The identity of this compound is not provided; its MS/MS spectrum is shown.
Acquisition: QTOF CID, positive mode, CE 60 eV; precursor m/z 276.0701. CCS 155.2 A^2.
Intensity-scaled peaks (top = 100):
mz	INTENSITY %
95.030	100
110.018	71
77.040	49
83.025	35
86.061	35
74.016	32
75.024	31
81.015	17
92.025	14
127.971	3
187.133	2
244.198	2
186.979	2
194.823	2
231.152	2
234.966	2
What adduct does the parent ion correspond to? [M+H]+
What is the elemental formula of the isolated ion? C11H15FNO4S+
Annotate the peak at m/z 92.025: C6H4O+
Which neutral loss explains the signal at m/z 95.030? C5H11NO4S
Predicted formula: C11H14FNO4S
What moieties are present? methoxy; sulfonamide; benzene ring; morpholine; aryl fluoride
Annotated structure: COc1cc(S(=O)(=O)N2CCOCC2)ccc1F
